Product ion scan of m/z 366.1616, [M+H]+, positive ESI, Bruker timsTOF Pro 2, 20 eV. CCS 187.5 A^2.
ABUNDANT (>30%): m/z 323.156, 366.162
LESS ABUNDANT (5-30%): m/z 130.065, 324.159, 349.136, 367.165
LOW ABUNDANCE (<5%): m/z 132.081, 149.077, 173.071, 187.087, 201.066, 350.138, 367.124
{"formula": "C21H20FN3O2", "fragments": "349.136 C21H18FN2O2+; 323.156 C20H20FN2O+; 149.077 C10H10F+; 132.081 C9H10N+; 130.065 C9H8N+", "smiles": "c1cccc2c(C(N)=O)cn(CC(=O)N3CCCC3c3ccc(F)cc3)c12"}
